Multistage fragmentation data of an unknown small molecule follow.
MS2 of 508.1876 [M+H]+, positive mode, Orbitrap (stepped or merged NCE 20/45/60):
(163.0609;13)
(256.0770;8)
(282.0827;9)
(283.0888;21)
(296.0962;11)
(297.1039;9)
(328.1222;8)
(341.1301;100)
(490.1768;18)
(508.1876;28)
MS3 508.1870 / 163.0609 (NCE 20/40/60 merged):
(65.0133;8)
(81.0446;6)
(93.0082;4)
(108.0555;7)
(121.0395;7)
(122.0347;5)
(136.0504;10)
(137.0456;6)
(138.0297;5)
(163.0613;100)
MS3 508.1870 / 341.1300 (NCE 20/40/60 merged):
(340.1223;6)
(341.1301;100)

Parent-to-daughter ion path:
C23H26N9O3S+, minus C16H19N5O2S gives C7H7N4O+
Question: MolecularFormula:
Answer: C23H25N9O3S
Question: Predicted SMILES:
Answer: c1nc(N(C)Cc2cc3nc(-c4ccc(NC)nc4)nc(N4CCOCC4)c3s2)ncc1C(=O)NO
